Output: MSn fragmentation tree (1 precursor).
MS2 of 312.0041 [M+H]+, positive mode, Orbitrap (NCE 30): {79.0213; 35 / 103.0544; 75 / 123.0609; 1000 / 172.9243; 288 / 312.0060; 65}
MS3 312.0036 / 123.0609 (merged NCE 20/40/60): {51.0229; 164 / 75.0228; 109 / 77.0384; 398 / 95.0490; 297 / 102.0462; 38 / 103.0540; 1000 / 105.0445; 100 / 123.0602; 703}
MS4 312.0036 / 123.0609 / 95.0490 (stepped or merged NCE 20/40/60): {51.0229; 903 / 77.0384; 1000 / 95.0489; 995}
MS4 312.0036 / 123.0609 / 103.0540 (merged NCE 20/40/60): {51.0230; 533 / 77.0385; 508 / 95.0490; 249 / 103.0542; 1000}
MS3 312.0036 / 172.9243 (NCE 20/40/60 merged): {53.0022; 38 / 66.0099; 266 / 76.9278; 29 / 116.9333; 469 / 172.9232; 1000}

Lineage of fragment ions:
C13H12BrFNO2+, minus C5H4BrNO2 gives C8H8F+, minus FH gives C8H7+
C13H12BrFNO2+, minus C8H10FN gives C5H2BrO2+
Anyone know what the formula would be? C13H11BrFNO2. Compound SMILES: O=C(NCCc1ccc(F)cc1)c1ccc(Br)o1.
